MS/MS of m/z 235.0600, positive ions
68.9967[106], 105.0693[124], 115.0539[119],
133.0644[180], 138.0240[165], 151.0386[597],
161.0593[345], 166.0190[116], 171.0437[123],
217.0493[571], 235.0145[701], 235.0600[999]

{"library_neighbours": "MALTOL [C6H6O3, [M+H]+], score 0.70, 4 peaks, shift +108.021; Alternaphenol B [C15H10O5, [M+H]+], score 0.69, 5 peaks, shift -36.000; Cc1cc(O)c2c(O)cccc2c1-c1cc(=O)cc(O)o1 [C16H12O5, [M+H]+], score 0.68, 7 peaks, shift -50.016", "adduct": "[M+H]+", "candidate_formulas": "C12H10O5 (-0.4 ppm), C10H12F2O2S (+0.5 ppm), C6H11N4O4P (+4.0 ppm), C13H14S2 (-4.1 ppm), C7H13F3O3S (-4.4 ppm); 8 CHNOPSFCl formulas within 5 ppm", "formula": "C12H10O5", "fragments": "217.0493 C12H9O4+; 171.0437 C11H7O2+; 161.0593 C10H9O2+; 133.0644 C9H9O+", "class": "Coumarins and derivatives / Hydroxycoumarins", "groups": "ketone, phenol, alcohol, benzene ring", "smiles": "CC(=O)c1cc2c(CO)cc(O)cc2oc1=O", "name": "Armillarisin A", "instrument": "Orbitrap ID-X", "collision_energy": "NCE 20/45/60 merged"}
